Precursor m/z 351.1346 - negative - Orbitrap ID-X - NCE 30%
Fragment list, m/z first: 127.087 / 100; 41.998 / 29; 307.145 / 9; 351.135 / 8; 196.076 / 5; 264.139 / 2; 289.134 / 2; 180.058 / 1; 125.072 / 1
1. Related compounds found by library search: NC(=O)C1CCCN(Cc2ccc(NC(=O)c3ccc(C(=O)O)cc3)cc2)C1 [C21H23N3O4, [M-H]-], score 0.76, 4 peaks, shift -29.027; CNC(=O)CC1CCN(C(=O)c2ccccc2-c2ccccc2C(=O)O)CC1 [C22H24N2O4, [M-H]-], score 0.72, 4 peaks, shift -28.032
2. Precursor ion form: [M-H]-
3. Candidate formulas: C16H24F3O3P (+1.0 ppm), C20H20N2O4 (-1.2 ppm), C20H23ClF2O (+3.8 ppm), C13H25FN4O2S2 (+4.5 ppm); 36 CHNOPSFCl formulas within 5 ppm
4. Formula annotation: C20H20N2O4
5. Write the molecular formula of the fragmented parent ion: C20H19N2O4-
6. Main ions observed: 307.145 C19H19N2O2-, 196.076 C13H10NO-, 127.087 C6H11N2O-, 41.998 CNO-
7. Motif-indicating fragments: 41.998 = cyanate
8. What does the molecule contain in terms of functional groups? carboxylic acid, amide, benzene ring, piperidine
9. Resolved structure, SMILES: NC(=O)C1CCN(C(=O)c2ccccc2-c2ccccc2C(=O)O)CC1
